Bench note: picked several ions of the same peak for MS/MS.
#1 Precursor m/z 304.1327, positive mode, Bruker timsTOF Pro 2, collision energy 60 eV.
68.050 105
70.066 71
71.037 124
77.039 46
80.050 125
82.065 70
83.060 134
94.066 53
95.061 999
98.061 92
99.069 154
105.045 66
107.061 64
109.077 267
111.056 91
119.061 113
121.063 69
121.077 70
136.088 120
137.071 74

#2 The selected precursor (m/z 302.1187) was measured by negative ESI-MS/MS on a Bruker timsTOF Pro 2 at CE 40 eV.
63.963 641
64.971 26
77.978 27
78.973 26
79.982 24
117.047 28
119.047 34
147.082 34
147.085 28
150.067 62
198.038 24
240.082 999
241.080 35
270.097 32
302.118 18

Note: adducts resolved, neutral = 303.1254 from 304.1327 as [M+H]+; 303.1260 from 302.1187 as [M-H]-.
formula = C12H21N3O4S
fragments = from the [M+H]+ precursor, 109.077 C6H9N2+, 99.069 C5H9NO+, 95.061 C5H7N2+, 83.060 C4H7N2+, 80.050 C5H6N+
smiles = COCCS(=O)(=O)NC1CCCOC1c1cnn(C)c1
